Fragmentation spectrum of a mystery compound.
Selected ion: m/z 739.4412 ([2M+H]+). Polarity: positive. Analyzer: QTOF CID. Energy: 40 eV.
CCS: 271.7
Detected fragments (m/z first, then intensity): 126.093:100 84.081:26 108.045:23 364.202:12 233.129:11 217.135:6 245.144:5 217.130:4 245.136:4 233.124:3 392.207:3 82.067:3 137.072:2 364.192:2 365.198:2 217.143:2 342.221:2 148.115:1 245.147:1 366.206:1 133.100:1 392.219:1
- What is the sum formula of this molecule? C20H27N5O2
- Elucidated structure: C#CCCC1(CCNC(=O)c2ccc(C3CCCCN3C(C)=O)n2C)N=N1
- Compound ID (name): 5-(1-acetylpiperidin-2-yl)-N-{2-[3-(but-3-yn-1-yl)-3H-diazirin-3-yl]ethyl}-1-methyl-1H-pyrrole-2-carboxamide
